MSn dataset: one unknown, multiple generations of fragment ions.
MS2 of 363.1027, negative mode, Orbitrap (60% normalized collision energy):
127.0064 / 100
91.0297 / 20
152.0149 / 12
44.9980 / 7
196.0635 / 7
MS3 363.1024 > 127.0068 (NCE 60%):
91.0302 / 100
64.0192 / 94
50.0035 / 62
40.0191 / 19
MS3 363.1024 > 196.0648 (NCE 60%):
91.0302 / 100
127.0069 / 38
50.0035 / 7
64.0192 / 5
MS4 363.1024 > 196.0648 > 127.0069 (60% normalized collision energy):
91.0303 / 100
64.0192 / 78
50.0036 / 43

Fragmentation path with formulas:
C17H17ClFN4O2- -(C12H13FN2O2)-> C5H4ClN2-
C17H17ClFN4O2- -(C8H6FNO2)-> C9H11ClN3- -(C4H7N)-> C5H4ClN2-
ADDUCT: [M-H]-
FORMULA: C17H18ClFN4O2
SMILES: COc1ccc(NC(=O)N2CCN(c3ccncc3Cl)CC2)cc1F
